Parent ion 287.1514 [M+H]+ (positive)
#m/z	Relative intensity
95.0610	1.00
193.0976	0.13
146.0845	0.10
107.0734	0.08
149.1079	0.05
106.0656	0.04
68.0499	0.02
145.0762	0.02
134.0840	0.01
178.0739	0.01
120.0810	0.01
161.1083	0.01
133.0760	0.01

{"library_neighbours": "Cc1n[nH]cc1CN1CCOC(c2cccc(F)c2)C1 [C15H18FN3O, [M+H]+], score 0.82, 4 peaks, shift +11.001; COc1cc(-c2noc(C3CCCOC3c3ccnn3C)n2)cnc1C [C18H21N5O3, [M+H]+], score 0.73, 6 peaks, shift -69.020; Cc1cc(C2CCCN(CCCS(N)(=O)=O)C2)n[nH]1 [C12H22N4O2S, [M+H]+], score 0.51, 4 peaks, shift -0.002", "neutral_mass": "286.1430", "candidate_formulas": "C15H18N4O2 (+4.0 ppm), C10H16F2N8 (-8.7 ppm), C12H24F2O3S (+9.4 ppm); 23 CHNOPSFCl formulas within 10 ppm", "formula": "C15H18N4O2", "precursor_ion": "C15H19N4O2+", "fragments": "193.0976 C10H13N2O2+; 149.1079 C9H13N2+; 146.0845 C9H10N2+; 107.0734 C7H9N+; 95.0610 C5H7N2+", "groups": "aniline nitrogen, carbamate, benzene ring, pyrazole", "smiles": "Cc1c[nH]nc1CNc1cccc(N2CCOC2=O)c1C", "instrument": "Bruker timsTOF Pro 2", "collision_energy": "40 eV"}
